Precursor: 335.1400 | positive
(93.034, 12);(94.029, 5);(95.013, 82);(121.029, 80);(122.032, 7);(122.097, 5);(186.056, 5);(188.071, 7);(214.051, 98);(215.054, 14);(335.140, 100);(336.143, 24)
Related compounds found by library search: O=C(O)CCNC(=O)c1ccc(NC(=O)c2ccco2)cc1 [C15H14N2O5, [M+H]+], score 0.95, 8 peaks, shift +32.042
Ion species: [M+H]+
Elemental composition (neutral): C20H18N2O3
Structural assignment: Cc1ccc(C)c(NC(=O)c2ccc(NC(=O)c3ccco3)cc2)c1
Instrument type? Bruker timsTOF Pro 2
Collision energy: 20/40/60 eV combined
Collision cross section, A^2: 187.5
